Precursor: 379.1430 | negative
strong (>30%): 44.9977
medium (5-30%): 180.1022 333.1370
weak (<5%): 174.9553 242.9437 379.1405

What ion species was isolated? [M+HCOO]-. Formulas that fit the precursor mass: C18H23ClN2O2 (0.0 ppm), C9H25ClFN6O2P (-0.4 ppm), C10H25Cl2FN6O (-0.9 ppm), C13H26ClF3N2S (-2.8 ppm), C14H24FN2O4P (-2.9 ppm); 26 CHNOPSFCl formulas within 5 ppm. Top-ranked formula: C18H23ClN2O2. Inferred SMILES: c1c(N2CC(C(=O)NC3CCCCC3)CC2=O)ccc(C)c1Cl. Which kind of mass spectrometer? Orbitrap ID-X. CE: 15% (normalized).
